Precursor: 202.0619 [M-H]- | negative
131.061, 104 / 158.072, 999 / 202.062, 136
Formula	C10H9N3O2
Precursor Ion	C10H8N3O2-
Smiles	Cn1cc(-c2cncc(C(=O)O)c2)cn1
Instrument	Orbitrap ID-X
Collision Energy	stepped or merged NCE 20/30/60
